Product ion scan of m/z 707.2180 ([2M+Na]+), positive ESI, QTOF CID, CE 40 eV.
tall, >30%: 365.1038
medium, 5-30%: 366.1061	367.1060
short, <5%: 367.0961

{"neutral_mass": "342.1150", "formula": "C17H18N4O2S"}
